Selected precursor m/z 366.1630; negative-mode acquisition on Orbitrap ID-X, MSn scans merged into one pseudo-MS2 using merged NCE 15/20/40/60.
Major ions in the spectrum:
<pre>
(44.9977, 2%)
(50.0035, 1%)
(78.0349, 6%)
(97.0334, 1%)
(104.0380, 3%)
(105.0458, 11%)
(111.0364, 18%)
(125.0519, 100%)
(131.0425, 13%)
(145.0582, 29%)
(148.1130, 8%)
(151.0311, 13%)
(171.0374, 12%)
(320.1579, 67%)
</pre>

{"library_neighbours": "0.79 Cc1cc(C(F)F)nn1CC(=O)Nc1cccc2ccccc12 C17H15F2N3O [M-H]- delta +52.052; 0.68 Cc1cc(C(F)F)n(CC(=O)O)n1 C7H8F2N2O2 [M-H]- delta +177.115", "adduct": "[M+HCOO]-", "formula": "C17H21F2N3O", "neutral_losses": "CH2O2 (formic acid from the adduct) to 320.1579", "smiles": "CCC(C)c1ccc(NC(=O)Cn2nc(C(F)F)cc2C)cc1", "name": "N-(4-sec-butylphenyl)-2-[3-(difluoromethyl)-5-methyl-1H-pyrazol-1-yl]acetamide"}
